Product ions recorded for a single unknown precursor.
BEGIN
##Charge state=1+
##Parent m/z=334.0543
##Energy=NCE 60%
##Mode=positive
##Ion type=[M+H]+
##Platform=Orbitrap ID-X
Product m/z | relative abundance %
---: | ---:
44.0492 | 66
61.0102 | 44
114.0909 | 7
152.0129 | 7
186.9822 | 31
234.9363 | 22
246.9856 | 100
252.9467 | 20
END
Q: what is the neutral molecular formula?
C13H17Cl2N3OS
Write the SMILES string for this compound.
S=C(NCCN1CCOCC1)Nc1ccc(Cl)c(Cl)c1
